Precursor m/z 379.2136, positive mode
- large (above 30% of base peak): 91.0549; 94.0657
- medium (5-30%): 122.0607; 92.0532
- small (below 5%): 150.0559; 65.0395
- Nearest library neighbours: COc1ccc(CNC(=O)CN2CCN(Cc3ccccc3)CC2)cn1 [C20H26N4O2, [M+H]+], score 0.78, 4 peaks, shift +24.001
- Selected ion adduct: [M+H]+
- exact_mass_neutral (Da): 378.2056
- So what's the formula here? C22H26N4O2
- Determine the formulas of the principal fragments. 150.0559 C8H8NO2+, 122.0607 C7H8NO+, 94.0657 C6H8N+, 91.0549 C7H7+
- Candidate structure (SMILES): Cc1ccn(CC(=O)Nc2cc(C(C)(C)C)nn2Cc2ccccc2)c(=O)c1
- Instrument: Bruker timsTOF Pro 2
- Energy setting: 60 eV
- CCS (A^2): 197.0
